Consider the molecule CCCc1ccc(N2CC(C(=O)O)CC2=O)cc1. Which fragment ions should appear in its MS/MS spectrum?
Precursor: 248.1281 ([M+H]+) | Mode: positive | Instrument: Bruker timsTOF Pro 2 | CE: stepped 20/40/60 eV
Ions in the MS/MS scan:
msms = {148.113: (999, "C10H14N+"), 248.128: (974, "C14H18NO3+"), 106.066: (323, "C7H8N+"), 119.074: (211, "C8H9N+"), 206.082: (103, "C11H12NO3+"), 202.123: (90, "C13H16NO+"), 91.054: (71, "C7H7+"), 118.066: (67, "C8H8N+"), 77.039: (50, "C6H5+"), 160.076: (44, "C10H10NO+"), 230.118: (39, "C14H16NO2+"), 90.047: (35, "C7H6+")}
Collision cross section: 159.5
